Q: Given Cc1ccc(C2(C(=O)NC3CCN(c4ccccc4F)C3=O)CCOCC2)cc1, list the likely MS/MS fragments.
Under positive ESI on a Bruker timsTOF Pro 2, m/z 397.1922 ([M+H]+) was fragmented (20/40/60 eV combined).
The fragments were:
105.0710 [37]
117.0709 [33]
119.0866 [25]
131.0864 [23]
145.1022 [30]
175.1127 [100]
195.0938 [59] C10H12FN2O+
397.1934 [34] C23H26FN2O3+
Ion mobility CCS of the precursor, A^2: 197.6
